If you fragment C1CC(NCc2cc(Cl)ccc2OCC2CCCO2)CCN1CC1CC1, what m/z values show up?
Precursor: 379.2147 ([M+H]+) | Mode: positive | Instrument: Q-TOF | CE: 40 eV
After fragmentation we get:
strong (>30%): 138.1281 [C9H16N+] 146.0734 181.0425 [C10H10ClO+]
medium (5-30%): 84.0810 [C5H10N+] 110.0967 [C7H12N+] 141.0108 [C7H6ClO+] 153.0471 [C9H10Cl+] 155.0262 [C8H8ClO+] 179.0266 [C10H8ClO+]
weak (<5%): 117.0703 125.0155 [C7H6Cl+] 139.0312 [C8H8Cl+] 143.0265 [C7H8ClO+] 145.0656 [C10H9O+] 207.0575 [C12H12ClO+]
